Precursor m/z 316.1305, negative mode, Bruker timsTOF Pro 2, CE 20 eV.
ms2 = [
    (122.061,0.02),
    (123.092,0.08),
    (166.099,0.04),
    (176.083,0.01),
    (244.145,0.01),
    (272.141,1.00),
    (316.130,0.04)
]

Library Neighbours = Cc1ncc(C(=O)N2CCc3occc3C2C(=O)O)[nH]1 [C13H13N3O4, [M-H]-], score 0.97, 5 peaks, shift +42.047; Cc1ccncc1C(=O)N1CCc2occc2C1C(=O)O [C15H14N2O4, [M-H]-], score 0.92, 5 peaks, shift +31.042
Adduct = [M-H]-
Neutral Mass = 317.1376
Formula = C16H19N3O4
Smiles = c12occc1C(C(=O)O)N(C(=O)c1cnn(CCC)c1C)CC2
